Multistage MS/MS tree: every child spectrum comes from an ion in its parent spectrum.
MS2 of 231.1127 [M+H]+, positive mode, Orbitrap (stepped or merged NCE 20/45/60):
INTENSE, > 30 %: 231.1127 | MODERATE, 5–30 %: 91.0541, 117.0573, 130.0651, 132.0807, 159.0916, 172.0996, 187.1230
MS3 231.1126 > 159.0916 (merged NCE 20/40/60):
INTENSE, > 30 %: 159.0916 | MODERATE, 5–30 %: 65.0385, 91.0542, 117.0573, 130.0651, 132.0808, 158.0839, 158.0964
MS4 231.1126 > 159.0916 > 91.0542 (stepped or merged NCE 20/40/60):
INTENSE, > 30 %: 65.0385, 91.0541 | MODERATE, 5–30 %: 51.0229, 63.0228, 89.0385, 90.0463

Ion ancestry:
C13H15N2O2+ -(C3H4O2)-> C10H11N2+ -(C3H4N2)-> C7H7+
1. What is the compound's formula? C13H14N2O2
2. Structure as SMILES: CCc1c(C(=O)O)cnn1-c1cccc(C)c1
